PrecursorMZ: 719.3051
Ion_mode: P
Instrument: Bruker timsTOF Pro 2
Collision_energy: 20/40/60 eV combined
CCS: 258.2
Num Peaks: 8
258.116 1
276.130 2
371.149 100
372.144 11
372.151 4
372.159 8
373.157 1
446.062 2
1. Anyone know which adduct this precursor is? [2M+Na]+
2. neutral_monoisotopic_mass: 348.1586
3. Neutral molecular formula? C20H20N4O2
